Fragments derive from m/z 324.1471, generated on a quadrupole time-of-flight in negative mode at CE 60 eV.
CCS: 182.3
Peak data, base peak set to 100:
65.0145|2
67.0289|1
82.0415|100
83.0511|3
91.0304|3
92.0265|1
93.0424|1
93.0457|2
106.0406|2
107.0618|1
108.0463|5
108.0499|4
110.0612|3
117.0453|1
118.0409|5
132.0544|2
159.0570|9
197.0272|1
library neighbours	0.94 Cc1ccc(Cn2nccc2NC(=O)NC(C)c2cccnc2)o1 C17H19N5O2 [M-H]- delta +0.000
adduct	[M-H]-
neutral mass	325.1539
formula	C17H19N5O2
smiles	Cc1ccc(Cn2nccc2NC(=O)NC(C)c2ccccn2)o1
